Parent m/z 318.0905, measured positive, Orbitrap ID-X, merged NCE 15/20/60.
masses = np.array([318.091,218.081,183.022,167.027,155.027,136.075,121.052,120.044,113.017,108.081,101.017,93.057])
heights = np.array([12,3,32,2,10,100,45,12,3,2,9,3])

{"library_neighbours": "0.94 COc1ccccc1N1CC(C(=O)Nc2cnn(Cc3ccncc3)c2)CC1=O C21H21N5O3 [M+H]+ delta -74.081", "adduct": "[M+H]+", "formula": "C15H15N3O3S", "precursor_ion": "C15H16N3O3S+", "fragments": "183.022 C7H7N2O2S+, 136.075 C8H10NO+, 121.052 C7H7NO+", "smiles": "COc1ccccc1N1CC(C(=O)Nc2nccs2)CC1=O"}
